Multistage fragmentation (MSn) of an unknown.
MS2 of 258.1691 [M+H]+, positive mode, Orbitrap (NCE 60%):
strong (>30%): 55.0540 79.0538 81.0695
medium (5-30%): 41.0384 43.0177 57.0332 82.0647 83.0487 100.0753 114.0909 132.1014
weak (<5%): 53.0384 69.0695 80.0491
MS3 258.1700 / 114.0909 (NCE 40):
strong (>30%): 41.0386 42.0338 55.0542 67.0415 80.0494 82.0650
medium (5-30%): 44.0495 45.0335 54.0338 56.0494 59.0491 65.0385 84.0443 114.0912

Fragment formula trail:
C13H24NO4+, minus C7H12O3 gives C6H12NO+
- Give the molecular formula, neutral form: C13H23NO4
- Connectivity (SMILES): COC1CC(CO)N(C(=O)C2CCCOCC2)C1
